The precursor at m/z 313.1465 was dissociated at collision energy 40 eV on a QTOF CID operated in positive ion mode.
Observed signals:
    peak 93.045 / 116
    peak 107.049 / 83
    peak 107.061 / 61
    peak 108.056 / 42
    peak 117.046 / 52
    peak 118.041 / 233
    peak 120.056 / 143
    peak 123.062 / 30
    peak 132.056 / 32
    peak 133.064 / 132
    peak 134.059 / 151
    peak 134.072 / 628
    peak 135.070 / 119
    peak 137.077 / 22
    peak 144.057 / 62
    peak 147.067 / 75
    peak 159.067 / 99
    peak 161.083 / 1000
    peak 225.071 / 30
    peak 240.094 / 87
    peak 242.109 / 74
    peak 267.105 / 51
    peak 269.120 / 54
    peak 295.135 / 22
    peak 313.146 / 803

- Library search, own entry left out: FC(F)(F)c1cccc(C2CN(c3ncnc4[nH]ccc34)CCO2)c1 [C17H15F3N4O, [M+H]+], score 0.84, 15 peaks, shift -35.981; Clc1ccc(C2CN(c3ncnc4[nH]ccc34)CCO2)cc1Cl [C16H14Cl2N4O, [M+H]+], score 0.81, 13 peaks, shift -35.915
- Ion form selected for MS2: [M+H]+
- What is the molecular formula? C17H17FN4O
- Identify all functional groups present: benzene ring, morpholine, pyrimidine, aryl fluoride
- Name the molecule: 2-(4-fluoro-3-methylphenyl)-4-{7H-pyrrolo[2,3-d]pyrimidin-4-yl}morpholine
- Canonical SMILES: Cc1cc(C2CN(c3ncnc4[nH]ccc34)CCO2)ccc1F
